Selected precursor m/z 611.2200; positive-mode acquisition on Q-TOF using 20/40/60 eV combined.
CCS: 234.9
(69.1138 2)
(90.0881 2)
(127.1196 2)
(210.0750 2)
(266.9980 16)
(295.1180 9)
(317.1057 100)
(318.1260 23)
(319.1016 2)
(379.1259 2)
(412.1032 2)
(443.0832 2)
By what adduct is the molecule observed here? [2M+Na]+
How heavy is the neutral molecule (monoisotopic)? 294.1150
What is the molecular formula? C13H18N4O2S
Deduce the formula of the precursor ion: C26H36N8NaO4S2+
Structural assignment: CCS(=O)(=O)NCc1cn(-c2c(C)cccc2C)nn1
What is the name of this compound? N-{[1-(2,6-dimethylphenyl)-1H-1,2,3-triazol-4-yl]methyl}ethane-1-sulfonamide
